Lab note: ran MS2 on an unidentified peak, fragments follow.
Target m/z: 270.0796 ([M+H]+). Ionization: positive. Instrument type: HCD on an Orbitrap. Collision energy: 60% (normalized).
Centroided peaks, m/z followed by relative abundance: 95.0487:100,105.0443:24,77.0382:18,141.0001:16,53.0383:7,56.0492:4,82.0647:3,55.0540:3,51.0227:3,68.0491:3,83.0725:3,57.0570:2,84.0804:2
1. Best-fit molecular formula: C12H15NO4S
2. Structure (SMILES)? O=C(O)C1CCCN(S(=O)(=O)c2ccccc2)C1
